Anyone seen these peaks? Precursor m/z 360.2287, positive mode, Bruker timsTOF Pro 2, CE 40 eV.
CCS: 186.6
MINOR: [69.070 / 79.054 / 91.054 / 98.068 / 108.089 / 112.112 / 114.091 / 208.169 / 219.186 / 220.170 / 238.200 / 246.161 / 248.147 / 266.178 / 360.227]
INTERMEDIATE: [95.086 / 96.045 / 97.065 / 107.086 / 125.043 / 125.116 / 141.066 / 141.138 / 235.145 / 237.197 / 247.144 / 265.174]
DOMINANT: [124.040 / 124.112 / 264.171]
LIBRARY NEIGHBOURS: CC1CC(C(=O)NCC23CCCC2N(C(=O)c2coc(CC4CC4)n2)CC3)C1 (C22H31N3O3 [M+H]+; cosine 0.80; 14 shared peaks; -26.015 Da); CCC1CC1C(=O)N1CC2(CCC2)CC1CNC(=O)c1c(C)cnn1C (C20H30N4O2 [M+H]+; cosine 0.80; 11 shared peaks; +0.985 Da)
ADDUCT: [M+H]+
NEUTRAL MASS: 359.2209
FORMULA: C20H29N3O3
FRAGMENTS: 264.171 C14H22N3O2+; 124.112 C8H14N+; 124.040 C6H6NO2+
RDBE: 8
SMILES: C1(C(=O)NCC2C3CCCC2N(C(=O)CCc2ccon2)C3)CC1CC
